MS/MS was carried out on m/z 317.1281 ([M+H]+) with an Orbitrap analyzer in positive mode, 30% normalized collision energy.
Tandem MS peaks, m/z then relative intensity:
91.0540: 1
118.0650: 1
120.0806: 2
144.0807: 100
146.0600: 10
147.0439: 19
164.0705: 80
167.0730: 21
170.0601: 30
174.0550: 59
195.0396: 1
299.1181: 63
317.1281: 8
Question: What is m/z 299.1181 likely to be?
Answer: C20H15N2O+
Question: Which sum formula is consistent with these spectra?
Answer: C20H16N2O2
Question: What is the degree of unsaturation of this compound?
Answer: 14
Question: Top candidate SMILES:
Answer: Cc1ccc2onc(CC(=O)Nc3ccc4ccccc4c3)c2c1
